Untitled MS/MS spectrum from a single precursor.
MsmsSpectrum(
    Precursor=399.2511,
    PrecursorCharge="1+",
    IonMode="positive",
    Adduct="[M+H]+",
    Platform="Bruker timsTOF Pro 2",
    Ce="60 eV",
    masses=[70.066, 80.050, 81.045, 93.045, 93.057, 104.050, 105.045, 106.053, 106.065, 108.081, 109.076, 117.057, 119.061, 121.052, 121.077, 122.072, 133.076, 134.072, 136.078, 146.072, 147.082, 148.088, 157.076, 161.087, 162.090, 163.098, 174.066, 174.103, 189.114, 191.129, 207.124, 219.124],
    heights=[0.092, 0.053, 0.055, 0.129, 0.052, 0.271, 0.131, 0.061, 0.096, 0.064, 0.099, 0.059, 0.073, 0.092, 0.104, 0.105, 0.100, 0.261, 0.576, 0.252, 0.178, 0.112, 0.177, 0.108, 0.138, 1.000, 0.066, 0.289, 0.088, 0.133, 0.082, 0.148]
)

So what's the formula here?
C21H30N6O2
Top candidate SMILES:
COc1cc(C(C)NC2CCN(c3nc(C(=O)N(C)C)nc(C)c3C)C2)ccn1
